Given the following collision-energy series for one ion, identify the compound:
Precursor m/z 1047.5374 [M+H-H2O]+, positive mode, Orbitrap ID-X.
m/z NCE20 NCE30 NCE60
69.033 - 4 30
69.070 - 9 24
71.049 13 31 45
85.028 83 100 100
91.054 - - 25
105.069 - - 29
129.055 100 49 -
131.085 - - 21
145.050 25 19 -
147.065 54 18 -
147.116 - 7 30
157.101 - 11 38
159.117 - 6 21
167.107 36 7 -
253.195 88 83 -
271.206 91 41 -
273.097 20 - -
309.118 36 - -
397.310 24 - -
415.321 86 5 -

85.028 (C4H5O2+) becomes the base peak at high energy, while 129.055 (C6H9O3+) holds that role at low energy.
For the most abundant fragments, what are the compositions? 273.097 C12H17O7+; 147.065 C6H11O4+; 145.050 C6H9O4+; 129.055 C6H9O3+; 85.028 C4H5O2+; 71.049 C4H7O+; 69.070 C5H9+; 69.033 C4H5O+. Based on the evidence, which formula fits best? C51H84O23. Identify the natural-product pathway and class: Terpenoids; Steroids. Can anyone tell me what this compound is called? Protodeltonin. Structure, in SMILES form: OC1(CCC(C)COC2OC(CO)C(O)C(O)C2O)OC2CC3C4CC=C5CC(OC6OC(CO)C(OC7OC(CO)C(O)C(O)C7O)C(O)C6OC6OC(C)C(O)C(O)C6O)CCC5(C)C4CCC3(C)C2C1C. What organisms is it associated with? Balanites aegyptiaca, Trigonella foenum-graecum and 6 more.
